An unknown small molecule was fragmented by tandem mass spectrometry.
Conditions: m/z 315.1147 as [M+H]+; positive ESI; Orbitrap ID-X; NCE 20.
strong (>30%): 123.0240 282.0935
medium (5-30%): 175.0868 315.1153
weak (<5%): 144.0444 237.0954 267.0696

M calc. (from [M+H]+): 315.1147 - 1.0073 = 314.1074 Da
The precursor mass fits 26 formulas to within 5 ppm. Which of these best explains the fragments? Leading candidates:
C10H21ClFN4O2P -0.1 ppm, 92%
C10H15FN8OS +0.2 ppm, 98%
C14H16F2N2O4 -1.2 ppm, 96%
C8H17F2N6O3P +2.0 ppm, 100%
C17H15FN2O3 +2.4 ppm, 100%
Parsimony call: C17H15FN2O3 (+2.4 ppm, RDBE 11) beats C8H17F2N6O3P, which covers the fragments equally but needs more heteroatom kinds.
Observed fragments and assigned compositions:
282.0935 C17H13FNO2+, loss of H3NO
267.0696 C16H10FNO2+, loss of CH6NO
175.0868 C10H11N2O+, loss of C7H5FO2
123.0240 C7H4FO+, loss of C10H12N2O2
Proposed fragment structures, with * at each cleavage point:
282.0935 *C(=O)C=Cc1cc(C=CC(=O)c2cccc(F)c2)cn1C
267.0696 *C(=O)C=Cc1cc(C=CC(=O)c2cccc(F)c2)cn1*
175.0868 *C=Cc1cc(C=CC(=O)N*)n(C)c1
123.0240 *C(=O)c1cccc(F)c1
Formula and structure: C17H15FN2O3; Cn1cc(C=CC(=O)c2cccc(F)c2)cc1C=CC(=O)NO
